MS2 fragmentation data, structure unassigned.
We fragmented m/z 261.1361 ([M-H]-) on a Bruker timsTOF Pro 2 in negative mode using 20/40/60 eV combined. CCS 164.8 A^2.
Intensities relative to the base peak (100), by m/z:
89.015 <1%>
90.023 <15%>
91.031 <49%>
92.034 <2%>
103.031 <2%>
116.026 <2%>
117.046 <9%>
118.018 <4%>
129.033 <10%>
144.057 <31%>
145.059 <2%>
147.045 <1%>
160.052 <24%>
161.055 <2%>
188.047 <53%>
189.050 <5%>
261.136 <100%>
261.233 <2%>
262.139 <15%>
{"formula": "C13H18N4O2", "name": "2-[(4-cyano-1H-pyrrol-2-yl)formamido]-N,N-diethylpropanamide", "smiles": "CCN(CC)C(=O)C(C)NC(=O)c1cc(C#N)c[nH]1"}
